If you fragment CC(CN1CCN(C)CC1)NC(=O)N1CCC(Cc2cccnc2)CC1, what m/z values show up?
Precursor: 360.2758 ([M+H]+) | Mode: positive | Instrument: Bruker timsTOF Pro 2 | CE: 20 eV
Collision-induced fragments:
177.1395(6%)(C11H17N2+) 184.1453(100%)(C9H18N3O+) 260.1768(18%)(C15H22N3O+) 360.2761(82%)(C20H34N5O+)
Collision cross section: 190.8
